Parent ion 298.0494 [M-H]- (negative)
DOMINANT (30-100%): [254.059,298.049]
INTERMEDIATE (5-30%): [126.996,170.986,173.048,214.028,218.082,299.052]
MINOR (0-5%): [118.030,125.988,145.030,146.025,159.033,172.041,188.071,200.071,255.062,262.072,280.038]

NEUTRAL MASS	299.0561
FORMULA	C13H14ClNO5
FRAGMENTS	254.059 C12H13ClNO3-; 218.082 C12H12NO3-; 126.996 C6H4ClO-
GROUPS	carboxylic acid; amide; phenol; benzene ring; morpholine; aryl chloride
SMILES	O=C(O)CC1CN(C(=O)c2cc(O)ccc2Cl)CCO1
NAME	2-[4-(2-chloro-5-hydroxybenzoyl)morpholin-2-yl]acetic acid
INSTRUMENT	Bruker timsTOF Pro 2
COLLISION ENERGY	stepped 20/40/60 eV
